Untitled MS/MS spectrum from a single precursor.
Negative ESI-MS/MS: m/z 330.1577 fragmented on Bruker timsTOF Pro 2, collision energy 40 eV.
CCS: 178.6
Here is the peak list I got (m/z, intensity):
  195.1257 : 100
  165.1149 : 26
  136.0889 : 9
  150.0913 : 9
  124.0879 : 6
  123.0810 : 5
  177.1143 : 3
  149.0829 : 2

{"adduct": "[M-H]-", "neutral_mass": "331.1644", "precursor_ion": "C16H20N5O3-", "formula": "C16H21N5O3", "rdbe": "9", "smiles": "CCCc1n[nH]c(C2CN(C(=O)Cn3ccccc3=O)CCO2)n1", "name": "1-{2-oxo-2-[2-(3-propyl-1H-1,2,4-triazol-5-yl)morpholin-4-yl]ethyl}-1,2-dihydropyridin-2-one"}
